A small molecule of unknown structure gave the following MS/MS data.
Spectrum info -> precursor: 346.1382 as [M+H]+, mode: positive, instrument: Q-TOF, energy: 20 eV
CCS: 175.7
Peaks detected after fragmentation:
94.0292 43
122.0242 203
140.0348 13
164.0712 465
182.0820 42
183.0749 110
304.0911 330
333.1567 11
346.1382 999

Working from [M+H]+: M = 346.1382 - 1.0073 = 345.1309 Da.
67 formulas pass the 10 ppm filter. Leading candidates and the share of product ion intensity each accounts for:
C10H16FN9O4 0.0 ppm, 99%
C15H18F3N3O3 +2.6 ppm, 99%
C13H15N9O3 +3.3 ppm, 99%
C17H19N3O5 -4.5 ppm, 99%
On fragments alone C15H18F3N3O3 and C13H15N9O3 are a draw. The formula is C15H18F3N3O3 (+2.6 ppm, RDBE 7).
Here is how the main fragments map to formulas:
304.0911 C12H13F3N3O3+, loss of propene (C3H6)
183.0749 C6H10F3N2O+, loss of C9H9NO2
122.0242 C6H4NO2+, loss of C9H15F3N2O
94.0292 C5H4NO+, loss of C10H15F3N2O2
Structure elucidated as CC(C)Oc1ccc(C(=O)N2CC(C(N)=O)C(C(F)(F)F)C2)nc1; its formula is C15H18F3N3O3.
